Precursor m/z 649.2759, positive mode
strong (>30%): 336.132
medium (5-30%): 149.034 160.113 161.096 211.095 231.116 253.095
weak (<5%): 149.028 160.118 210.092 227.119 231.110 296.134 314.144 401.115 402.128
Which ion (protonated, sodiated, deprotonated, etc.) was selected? [2M+Na]+. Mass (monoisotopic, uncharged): 313.1426. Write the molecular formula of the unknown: C17H19N3O3. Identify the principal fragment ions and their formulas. 336.132 C17H19N3NaO3+, 161.096 C11H13O+, 160.113 C11H14N+. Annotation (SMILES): Cc1ccc(N2CCCC(NC(=O)c3cc(C)on3)C2=O)cc1. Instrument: Bruker timsTOF Pro 2. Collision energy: 60 eV. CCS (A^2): 249.6.
